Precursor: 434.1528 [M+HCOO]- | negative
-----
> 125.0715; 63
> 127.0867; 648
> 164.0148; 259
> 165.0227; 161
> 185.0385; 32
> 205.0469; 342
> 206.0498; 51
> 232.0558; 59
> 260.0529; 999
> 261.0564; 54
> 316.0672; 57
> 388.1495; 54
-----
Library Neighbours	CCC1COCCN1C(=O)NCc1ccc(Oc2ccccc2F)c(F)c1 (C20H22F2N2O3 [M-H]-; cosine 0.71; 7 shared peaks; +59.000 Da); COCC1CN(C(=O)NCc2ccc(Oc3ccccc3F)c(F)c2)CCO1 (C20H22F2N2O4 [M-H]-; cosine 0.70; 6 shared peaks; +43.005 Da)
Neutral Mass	389.1551
Formula	C20H21F2N3O3
Fragments	260.0529 C14H8F2NO2-; 205.0469 C12H7F2O-; 164.0148 C8H3FNO2-; 127.0867 C6H11N2O-; 125.0715 C6H9N2O-
Smiles	CCN1CCN(C(=O)NCc2ccc(Oc3ccccc3F)c(F)c2)CC1=O
Instrument	Bruker timsTOF Pro 2
Collision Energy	40 eV
Ccs	203.5
